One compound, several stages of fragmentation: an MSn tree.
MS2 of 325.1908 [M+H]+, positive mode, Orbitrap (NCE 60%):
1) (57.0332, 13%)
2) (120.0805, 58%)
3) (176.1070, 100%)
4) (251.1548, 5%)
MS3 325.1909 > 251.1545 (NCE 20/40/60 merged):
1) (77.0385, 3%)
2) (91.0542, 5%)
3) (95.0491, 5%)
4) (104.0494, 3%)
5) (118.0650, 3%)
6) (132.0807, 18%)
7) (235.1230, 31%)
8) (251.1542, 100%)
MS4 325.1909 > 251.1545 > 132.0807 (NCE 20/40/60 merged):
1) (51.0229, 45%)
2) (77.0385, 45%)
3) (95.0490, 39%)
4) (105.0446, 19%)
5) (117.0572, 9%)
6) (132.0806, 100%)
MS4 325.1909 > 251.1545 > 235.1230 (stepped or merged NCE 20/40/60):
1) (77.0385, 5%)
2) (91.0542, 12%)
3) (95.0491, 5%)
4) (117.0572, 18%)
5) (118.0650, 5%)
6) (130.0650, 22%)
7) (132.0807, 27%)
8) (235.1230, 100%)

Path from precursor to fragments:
C20H25N2O2+ -(C3H6O2)-> C17H19N2+ -(C8H9N)-> C9H10N+
C20H25N2O2+ -(C3H6O2)-> C17H19N2+ -(CH4)-> C16H15N2+
What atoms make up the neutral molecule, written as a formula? C20H24N2O2. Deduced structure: CCC(=O)N(CCN(C(=O)CC)c1ccccc1)c1ccccc1.
